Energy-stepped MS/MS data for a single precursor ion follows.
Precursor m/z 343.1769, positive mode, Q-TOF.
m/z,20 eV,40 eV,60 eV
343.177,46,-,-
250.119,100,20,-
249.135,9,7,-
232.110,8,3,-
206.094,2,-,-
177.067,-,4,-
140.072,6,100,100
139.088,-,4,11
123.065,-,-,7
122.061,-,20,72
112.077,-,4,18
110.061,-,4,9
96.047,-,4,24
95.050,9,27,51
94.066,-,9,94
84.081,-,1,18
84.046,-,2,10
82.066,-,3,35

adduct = [M+H]+
formula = C18H22N4O3
smiles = N1(C2CN(C(=O)C=C3CCC3)C2)CC(c2nc(C3CC3)no2)CC1=O
name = 1-[1-(2-cyclobutylideneacetyl)azetidin-3-yl]-4-(3-cyclopropyl-1,2,4-oxadiazol-5-yl)pyrrolidin-2-one
